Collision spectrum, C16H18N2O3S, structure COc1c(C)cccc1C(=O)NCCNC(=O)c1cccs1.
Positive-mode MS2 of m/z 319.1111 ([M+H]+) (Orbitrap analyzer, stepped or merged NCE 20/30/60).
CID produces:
319.111:15[C16H19N2O3S+] 191.118:6[C11H15N2O+] 154.032:6[C7H8NOS+] 153.048:3[C7H9N2S+] 149.059:100[C9H9O2+] 134.036:3[C8H6O2+] 121.064:2[C8H9O+] 119.049:2[C8H7O+] 109.064:3[C7H9O+] 93.069:4[C7H9+] 91.054:23[C7H7+]
